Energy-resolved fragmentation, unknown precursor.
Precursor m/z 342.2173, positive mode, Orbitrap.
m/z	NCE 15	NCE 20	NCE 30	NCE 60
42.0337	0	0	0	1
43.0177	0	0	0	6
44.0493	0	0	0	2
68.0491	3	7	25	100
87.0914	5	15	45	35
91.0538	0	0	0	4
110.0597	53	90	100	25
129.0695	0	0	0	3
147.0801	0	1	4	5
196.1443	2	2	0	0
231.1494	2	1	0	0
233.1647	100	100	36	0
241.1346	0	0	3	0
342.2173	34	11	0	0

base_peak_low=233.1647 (C14H21N2O+); base_peak_high=68.0491 (C4H6N+)
Q: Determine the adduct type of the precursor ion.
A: [M+H]+
Q: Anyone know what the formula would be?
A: C20H27N3O2
Q: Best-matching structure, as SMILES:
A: Cc1noc(C)c1CN1CCN(C(=O)CCCc2ccccc2)CC1
